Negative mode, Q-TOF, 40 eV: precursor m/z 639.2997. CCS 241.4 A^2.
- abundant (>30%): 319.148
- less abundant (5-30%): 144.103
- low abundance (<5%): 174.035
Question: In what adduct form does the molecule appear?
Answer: [2M-H]-
Question: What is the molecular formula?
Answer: C17H21FN2O3
Question: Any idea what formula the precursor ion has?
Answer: C34H41F2N4O6-
Question: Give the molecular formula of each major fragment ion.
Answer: 144.103 C7H14NO2-
Question: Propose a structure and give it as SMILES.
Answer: CCC(CC)(CNC(=O)Cc1c[nH]c2ccc(F)cc12)C(=O)O
Question: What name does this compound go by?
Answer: 2-ethyl-2-{[2-(5-fluoro-1H-indol-3-yl)acetamido]methyl}butanoic acid
